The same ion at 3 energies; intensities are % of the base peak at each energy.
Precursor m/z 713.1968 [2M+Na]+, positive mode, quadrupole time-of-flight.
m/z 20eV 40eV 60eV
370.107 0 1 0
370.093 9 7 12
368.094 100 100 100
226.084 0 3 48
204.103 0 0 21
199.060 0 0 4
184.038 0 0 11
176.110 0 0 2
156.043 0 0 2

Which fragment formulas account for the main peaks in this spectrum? 368.094 C18H19NNaO4S+; 226.084 C12H13NNaO2+; 184.038 C9H7NNaO2+
Elemental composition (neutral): C18H19NO4S
Connectivity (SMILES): O=C(Nc1ccccc1CS(=O)(=O)c1ccccc1)C1CCCO1
